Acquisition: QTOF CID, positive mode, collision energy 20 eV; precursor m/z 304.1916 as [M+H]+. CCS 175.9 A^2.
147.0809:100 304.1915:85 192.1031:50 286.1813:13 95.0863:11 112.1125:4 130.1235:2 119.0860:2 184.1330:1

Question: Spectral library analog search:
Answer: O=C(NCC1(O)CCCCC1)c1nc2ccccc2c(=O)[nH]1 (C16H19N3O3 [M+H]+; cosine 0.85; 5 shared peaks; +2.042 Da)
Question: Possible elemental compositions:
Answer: C18H25NO3 (+2.9 ppm), C11H22FN7O2 (+8.0 ppm), C15H29NO3S (-8.2 ppm); 12 CHNOPSFCl formulas within 10 ppm
Question: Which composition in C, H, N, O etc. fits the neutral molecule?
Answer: C18H25NO3
Question: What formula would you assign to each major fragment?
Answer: 286.1813 C18H24NO2+; 192.1031 C11H14NO2+; 147.0809 C10H11O+; 112.1125 C7H14N+; 95.0863 C7H11+
Question: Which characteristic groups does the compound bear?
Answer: amide; alcohol; benzene ring
Question: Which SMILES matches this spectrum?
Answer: Cc1ccc2c(c1)CCC(C(=O)NC1CCCC(CO)C1)O2
